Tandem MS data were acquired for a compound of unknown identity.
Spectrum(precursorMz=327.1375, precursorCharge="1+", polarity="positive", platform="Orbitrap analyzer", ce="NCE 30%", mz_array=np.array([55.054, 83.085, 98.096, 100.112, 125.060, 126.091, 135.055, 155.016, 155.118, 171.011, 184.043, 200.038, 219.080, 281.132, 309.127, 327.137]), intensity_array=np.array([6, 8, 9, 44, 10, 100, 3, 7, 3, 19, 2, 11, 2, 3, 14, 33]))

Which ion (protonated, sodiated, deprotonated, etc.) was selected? [M+H]+
Composition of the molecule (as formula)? C15H22N2O4S
Detected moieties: amide; methoxy; sulfonamide; benzene ring
Tentative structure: COc1cccc(S(=O)(=O)NCC(=O)N2CCCCCC2)c1
